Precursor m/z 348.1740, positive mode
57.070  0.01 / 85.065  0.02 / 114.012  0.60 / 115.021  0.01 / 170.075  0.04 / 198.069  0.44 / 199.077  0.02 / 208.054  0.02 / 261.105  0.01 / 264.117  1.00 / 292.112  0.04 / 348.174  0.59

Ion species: [M+H]+. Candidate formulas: C18H25N3O2S (-0.1 ppm), C10H27ClFN7OS (-0.9 ppm), C15H26FN3O3S (-3.4 ppm); 28 CHNOPSFCl formulas within 5 ppm. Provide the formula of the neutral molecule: C18H25N3O2S. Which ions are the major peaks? 292.112 C14H18N3O2S+, 264.117 C13H18N3OS+, 198.069 C8H12N3OS+, 170.075 C7H12N3S+, 114.012 C3H4N3S+. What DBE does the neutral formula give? 8. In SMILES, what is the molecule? CCCCC(=O)Nc1nnc(COc2ccc(C(C)(C)C)cc2)s1. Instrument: Orbitrap ID-X. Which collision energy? 20% (normalized).
